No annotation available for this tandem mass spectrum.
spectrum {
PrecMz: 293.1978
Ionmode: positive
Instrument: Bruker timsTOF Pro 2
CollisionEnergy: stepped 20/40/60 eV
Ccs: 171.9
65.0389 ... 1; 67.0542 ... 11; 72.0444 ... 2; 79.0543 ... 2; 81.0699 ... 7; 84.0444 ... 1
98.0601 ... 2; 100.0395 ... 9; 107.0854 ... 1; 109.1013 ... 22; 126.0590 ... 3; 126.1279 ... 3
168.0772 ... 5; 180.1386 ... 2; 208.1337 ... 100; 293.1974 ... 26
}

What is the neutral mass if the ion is [M+H]+? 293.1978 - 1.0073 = 292.1905 Da.
10 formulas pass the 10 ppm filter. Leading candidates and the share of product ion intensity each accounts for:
C8H24N10S -0.3 ppm, 86%
C12H25FN4O3 -1.9 ppm, 33%
C15H24N4O2 +2.0 ppm, 98%
C13H29N2O3P -3.6 ppm, 33%
Most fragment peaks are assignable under C15H24N4O2, so it is kept (+2.0 ppm, RDBE 6).
Assigned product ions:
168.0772 C7H10N3O2+, loss of C8H15N
109.1013 C8H13+, loss of C7H12N4O2
81.0699 C6H9+, loss of C9H16N4O2
67.0542 C5H7+, loss of C10H18N4O2
Fragmentation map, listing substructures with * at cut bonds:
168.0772 *C(=O)CCc1nc(N(C)C)no1
109.1013 *CC1(CC(*)C)CCC1
81.0699 *CC1(C*)CCC1
Taken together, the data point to CC1CC2(CCC2)CN1C(=O)CCc1nc(N(C)C)no1 (C15H24N4O2).
Why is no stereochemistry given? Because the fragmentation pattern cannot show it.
